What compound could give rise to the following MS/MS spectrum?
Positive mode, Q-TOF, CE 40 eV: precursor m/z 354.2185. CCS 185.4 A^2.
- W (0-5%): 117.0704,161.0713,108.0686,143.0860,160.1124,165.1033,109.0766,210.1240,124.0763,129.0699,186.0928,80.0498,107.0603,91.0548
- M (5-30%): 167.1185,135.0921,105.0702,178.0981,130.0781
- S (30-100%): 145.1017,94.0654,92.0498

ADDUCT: [M+H]+
FORMULA: C21H27N3O2
SMILES: COCCN(Cc1cccnc1)C(=O)NC1CCCc2ccc(C)cc21
